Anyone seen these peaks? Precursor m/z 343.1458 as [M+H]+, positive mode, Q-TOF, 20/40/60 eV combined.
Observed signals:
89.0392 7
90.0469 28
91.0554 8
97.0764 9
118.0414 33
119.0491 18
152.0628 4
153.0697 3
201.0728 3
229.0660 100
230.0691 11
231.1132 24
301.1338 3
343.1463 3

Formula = C19H19FN2O3
Smiles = O=C1CCN(C(=O)c2cccc(COc3cccc(F)c3)c2)CCN1
